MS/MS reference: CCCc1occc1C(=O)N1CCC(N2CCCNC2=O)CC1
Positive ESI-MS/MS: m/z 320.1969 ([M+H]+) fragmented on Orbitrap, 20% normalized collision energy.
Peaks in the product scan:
large, > 30 % at m/z 137.060 / 166.134.
medium, 5–30 % at m/z 134.060 / 194.073 / 210.124 / 220.133 / 320.197.
small, ≤ 5 % at m/z 82.065.
